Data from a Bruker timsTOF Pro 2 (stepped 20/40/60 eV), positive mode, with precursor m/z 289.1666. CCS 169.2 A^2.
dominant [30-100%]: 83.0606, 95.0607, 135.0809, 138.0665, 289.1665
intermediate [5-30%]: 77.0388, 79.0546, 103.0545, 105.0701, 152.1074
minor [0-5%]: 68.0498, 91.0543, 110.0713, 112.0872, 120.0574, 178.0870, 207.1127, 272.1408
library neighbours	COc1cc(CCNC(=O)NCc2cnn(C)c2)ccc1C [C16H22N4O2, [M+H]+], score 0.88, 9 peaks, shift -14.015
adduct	[M+H]+
formula	C15H20N4O2
precursor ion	C15H21N4O2+
smiles	COc1ccccc1CCNC(=O)NCc1ccnn1C
